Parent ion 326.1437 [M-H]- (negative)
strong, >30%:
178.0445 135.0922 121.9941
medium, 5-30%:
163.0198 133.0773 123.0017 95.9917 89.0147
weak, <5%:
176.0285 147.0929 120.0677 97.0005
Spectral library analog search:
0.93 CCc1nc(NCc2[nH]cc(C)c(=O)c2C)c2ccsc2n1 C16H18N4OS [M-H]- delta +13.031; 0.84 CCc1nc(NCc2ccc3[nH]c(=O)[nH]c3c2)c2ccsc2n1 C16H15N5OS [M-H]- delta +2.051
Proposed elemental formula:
C17H21N5S
Elemental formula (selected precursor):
C17H20N5S-
Assign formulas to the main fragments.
178.0445 C8H8N3S-, 163.0198 C7H5N3S-, 135.0922 C8H11N2-, 133.0773 C8H9N2-
Output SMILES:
C(C)c1nc(N2CCCC2c2nc(C)c(C)[nH]2)c2ccsc2n1
State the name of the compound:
2-(1-{2-ethylthieno[2,3-d]pyrimidin-4-yl}pyrrolidin-2-yl)-4,5-dimethyl-1H-imidazole
Instrument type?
Bruker timsTOF Pro 2
CE:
60 eV
CCS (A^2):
183.6
